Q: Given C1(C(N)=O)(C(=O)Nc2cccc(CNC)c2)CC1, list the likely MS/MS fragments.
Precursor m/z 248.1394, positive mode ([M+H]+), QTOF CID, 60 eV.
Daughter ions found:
77.039:65[C6H5+] 78.034:14 89.039:6[C7H5+] 102.032:6 102.044:2[C3H6N2O2+] 104.050:46[C7H6N+] 115.055:6 127.055:8 128.050:2[C9H6N+] 130.065:4[C9H8N+] 132.045:100[C8H6NO+] 143.073:4[C10H9N+] 154.067:4[C11H8N+]
CCS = 154.5
